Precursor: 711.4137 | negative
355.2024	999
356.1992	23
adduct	[2M-H]-
formula	C21H28N2O3
precursor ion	C42H55N4O6-
instrument	Bruker timsTOF Pro 2
collision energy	40 eV
ccs	281.7
